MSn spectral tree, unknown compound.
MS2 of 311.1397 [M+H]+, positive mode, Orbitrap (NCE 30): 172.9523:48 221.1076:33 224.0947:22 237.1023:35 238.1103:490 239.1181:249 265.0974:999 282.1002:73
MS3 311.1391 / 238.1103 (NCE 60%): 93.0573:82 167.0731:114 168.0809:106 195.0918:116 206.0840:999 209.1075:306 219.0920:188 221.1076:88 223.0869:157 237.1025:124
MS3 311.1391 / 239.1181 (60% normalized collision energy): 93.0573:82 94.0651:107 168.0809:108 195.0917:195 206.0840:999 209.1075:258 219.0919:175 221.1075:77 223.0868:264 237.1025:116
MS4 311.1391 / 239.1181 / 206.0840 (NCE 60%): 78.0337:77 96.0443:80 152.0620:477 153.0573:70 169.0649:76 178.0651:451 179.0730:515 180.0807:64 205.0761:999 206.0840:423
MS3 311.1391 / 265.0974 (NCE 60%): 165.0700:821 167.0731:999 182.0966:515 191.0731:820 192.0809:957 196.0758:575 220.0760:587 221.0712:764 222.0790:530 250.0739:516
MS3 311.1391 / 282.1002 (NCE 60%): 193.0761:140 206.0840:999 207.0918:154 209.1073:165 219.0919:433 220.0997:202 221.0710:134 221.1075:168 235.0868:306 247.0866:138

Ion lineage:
C18H19N2O3+, minus C3H5O2 gives C15H14N2O+
C18H19N2O3+, minus C3H4O2 gives C15H15N2O+, minus CH5O gives C14H10N2+
C18H19N2O3+, minus C2H6O gives C16H13N2O2+
C18H19N2O3+, minus C2H5 gives C16H14N2O3+
1. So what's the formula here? C18H18N2O3
2. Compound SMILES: CCOC(=O)c1c(C)[nH]c(C=C2C(=O)Nc3ccccc32)c1C
3. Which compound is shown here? VEGF Receptor 2 Kinase Inhibitor I
